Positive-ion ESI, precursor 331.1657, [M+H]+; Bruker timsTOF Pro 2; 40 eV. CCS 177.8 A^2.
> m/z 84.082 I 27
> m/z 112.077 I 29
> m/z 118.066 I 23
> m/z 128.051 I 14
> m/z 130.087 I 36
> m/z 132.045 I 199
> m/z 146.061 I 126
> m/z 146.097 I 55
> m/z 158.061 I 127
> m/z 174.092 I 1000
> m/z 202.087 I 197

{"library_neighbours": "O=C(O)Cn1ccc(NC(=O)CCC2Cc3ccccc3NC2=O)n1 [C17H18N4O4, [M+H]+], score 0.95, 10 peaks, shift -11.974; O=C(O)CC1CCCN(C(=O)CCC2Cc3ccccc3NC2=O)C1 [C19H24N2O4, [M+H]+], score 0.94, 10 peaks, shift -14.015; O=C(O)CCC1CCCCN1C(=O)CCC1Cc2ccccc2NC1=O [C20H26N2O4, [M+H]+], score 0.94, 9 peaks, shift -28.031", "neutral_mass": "330.1580", "candidate_formulas": "C18H28ClFS (0.0 ppm), C18H22N2O4 (+1.4 ppm), C14H26F3O3P (+3.8 ppm), C13H22F4N2O3 (+5.4 ppm), C14H18N8O2 (+9.5 ppm); 47 CHNOPSFCl formulas within 10 ppm", "formula": "C18H22N2O4", "fragments": "202.087 C12H12NO2+; 174.092 C11H12NO+; 132.045 C8H6NO+", "groups": "carboxylic acid, amide, lactam, benzene ring, pyrrolidine", "smiles": "CC1(C(=O)O)CCN(C(=O)CCC2Cc3ccccc3NC2=O)C1"}
